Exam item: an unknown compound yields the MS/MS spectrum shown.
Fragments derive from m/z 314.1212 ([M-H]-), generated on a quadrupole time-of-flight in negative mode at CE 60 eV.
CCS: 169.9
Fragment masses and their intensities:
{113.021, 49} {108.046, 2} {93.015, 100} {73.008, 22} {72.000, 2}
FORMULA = C15H19F2NO4
SMILES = O=C(NCC1(OCCO)CCOCC1)c1cc(F)cc(F)c1
